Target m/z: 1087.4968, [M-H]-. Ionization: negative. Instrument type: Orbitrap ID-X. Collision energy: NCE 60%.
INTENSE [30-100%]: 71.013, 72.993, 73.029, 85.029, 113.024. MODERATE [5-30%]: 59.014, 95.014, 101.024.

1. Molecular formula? C52H80O24
2. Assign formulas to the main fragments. 113.024 C5H5O3-, 85.029 C4H5O2-, 73.029 C3H5O2-, 72.993 C2HO3-, 71.013 C3H3O2-
3. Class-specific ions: 113.024 = hexuronic-acid or hexose ring fragment, 59.014 = acetate or sugar cross-ring ion
4. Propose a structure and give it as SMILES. CC1OC(OC2C(OC(=O)C34CCC(C)(C)CC3C3=CCC5C6(C)CC(O)C(OC7OC(C(=O)O)C(O)C(O)C7O)C(C)(C(=O)O)C6CCC5(C)C3(C)CC4)OCC(O)C2O)C(O)C(O)C1OC1OCC(O)C(O)C1O
5. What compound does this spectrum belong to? 3-GluA-28-Xyl(1-4)Rha(1-2)Ara Medicagenic acid (NMR)
